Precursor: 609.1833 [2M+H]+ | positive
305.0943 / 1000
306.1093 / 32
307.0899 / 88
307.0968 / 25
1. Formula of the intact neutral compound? C15H16N2O3S
2. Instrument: Bruker timsTOF Pro 2
3. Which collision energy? 20 eV
